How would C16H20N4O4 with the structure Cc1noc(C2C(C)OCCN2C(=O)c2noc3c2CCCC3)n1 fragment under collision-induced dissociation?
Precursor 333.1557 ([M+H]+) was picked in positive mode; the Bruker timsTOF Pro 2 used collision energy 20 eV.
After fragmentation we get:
- HIGH [above 30% of base peak]: 249.124 [C13H17N2O3+]
- MID [5-30%]: 333.156 [C16H21N4O4+] / 205.098 [C11H13N2O2+] / 177.103 [C10H13N2O+] / 221.129 [C12H17N2O2+] / 70.065 [C4H8N+] / 150.056 [C8H8NO2+]
- LOW [below 5%]: 100.076 [C5H10NO+] / 136.077 / 210.089 [C9H12N3O3+] / 193.098 [C10H13N2O2+] / 182.093 [C8H12N3O2+]
Collision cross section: 176.1
